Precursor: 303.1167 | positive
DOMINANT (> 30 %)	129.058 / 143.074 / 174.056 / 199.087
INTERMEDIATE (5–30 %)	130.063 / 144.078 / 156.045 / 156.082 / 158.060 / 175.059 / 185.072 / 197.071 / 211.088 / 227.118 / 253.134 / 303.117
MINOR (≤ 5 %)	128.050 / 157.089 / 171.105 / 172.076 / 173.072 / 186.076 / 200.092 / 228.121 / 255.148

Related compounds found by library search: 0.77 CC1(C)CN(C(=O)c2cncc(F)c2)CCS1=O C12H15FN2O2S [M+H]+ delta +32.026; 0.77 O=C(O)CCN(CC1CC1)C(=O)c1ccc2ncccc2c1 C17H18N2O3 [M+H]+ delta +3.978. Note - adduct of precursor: [M+H]+. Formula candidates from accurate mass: C9H18N8S2 (-0.5 ppm), C16H18N2O2S (+1.7 ppm), C15H23ClO2S (-4.3 ppm), C11H19ClN6S (+4.6 ppm), C8H23ClN6S2 (-6.6 ppm); 49 CHNOPSFCl formulas within 10 ppm. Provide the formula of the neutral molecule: C16H18N2O2S. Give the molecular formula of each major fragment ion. 253.134 C16H17N2O+; 227.118 C14H15N2O+; 199.087 C12H11N2O+; 185.072 C11H9N2O+; 129.058 C9H7N+. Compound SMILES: CC1(C)CN(C(=O)c2ccc3ncccc3c2)CCS1=O. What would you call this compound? 2,2-dimethyl-4-(quinoline-6-carbonyl)-1lambda4-thiomorpholin-1-one. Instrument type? Bruker timsTOF Pro 2. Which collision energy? 40 eV. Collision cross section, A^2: 174.0.
